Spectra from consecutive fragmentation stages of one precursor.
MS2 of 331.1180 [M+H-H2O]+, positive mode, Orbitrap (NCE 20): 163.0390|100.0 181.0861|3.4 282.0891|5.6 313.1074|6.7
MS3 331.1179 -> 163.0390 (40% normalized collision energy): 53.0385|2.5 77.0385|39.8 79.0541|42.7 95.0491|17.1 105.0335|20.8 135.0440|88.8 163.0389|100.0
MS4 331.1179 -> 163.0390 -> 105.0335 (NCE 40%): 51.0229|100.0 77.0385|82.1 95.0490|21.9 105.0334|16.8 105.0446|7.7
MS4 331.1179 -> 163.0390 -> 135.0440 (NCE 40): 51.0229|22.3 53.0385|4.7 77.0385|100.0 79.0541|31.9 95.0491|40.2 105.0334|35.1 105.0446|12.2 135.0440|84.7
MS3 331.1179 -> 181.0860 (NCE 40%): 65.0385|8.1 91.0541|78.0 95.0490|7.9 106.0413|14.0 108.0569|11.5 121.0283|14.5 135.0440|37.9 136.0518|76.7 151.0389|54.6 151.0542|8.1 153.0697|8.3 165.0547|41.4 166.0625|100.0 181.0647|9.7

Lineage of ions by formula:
C18H19O6+ -(C9H12O3)-> C9H7O3+ -(C2H2O2)-> C7H5O+
C18H19O6+ -(C9H12O3)-> C9H7O3+ -(CO)-> C8H7O2+
C18H19O6+ -(C8H6O3)-> C10H13O3+
FORMULA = C18H20O7
SMILES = c1(OC)cc(C(O)c2cc3c(cc2CO)OCO3)cc(OC)c1OC
